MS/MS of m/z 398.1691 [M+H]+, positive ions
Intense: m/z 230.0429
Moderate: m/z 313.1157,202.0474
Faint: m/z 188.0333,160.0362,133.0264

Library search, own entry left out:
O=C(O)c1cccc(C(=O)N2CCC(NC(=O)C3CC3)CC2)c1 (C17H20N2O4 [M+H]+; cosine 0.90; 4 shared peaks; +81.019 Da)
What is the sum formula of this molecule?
C19H22F3N3O3
Give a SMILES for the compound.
CC(=O)Nc1cc(C(=O)N2CCC(NC(=O)C3CC3)CC2)cc(C(F)(F)F)c1
MS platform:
Bruker timsTOF Pro 2
Energy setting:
40 eV
CCS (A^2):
196.0
